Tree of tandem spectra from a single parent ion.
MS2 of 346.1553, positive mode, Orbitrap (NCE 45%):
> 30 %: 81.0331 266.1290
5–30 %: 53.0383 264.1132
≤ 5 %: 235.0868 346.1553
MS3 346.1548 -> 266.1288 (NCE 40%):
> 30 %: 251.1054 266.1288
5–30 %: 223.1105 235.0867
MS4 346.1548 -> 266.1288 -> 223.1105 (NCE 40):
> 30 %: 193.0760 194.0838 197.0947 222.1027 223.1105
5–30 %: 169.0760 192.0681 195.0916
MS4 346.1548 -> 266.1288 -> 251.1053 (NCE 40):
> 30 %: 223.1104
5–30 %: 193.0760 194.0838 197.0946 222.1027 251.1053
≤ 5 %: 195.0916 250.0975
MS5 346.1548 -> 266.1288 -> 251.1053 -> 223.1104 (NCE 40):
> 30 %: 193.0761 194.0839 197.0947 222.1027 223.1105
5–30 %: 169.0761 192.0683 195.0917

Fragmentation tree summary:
C21H20N3O2+ -(C5H4O)-> C16H16N3O+ -(C2H3O)-> C14H13N3+
C21H20N3O2+ -(C5H4O)-> C16H16N3O+ -(CH3)-> C15H13N3O+ -(CO)-> C14H13N3+
{"adduct": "[M+H]+", "formula": "C21H19N3O2", "name": "N-[(FURAN-2-YL)METHYL]-2-(4-METHOXYPHENYL)-N-METHYLQUINAZOLIN-4-AMINE", "smiles": "COc1ccc(-c2nc(N(C)Cc3ccco3)c3ccccc3n2)cc1"}
